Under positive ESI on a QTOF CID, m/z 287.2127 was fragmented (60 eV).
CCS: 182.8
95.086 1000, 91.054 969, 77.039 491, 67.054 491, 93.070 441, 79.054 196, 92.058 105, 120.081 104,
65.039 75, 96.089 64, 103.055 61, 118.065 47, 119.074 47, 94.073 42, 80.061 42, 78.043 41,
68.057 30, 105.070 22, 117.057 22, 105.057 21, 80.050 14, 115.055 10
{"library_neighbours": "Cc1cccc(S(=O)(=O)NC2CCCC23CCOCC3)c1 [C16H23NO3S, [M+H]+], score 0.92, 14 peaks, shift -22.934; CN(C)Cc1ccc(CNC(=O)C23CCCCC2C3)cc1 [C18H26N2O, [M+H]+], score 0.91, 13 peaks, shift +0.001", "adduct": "[M+H]+", "candidate_formulas": "C15H27FN2O2 (-0.8 ppm), C16H31O2P (-2.6 ppm), C18H26N2O (+3.2 ppm), C17H31ClO (-3.2 ppm), C11H23FN8 (+8.6 ppm); 8 CHNOPSFCl formulas within 10 ppm", "formula": "C18H26N2O", "fragments": "95.086 C7H11+, 91.054 C7H7+, 77.039 C6H5+", "diagnostic_ions": "91.054 = benzyl/tropylium, 77.039 = phenyl", "smiles": "CN(C)Cc1ccc(CNC(=O)C2CCC3CC3C2)cc1"}
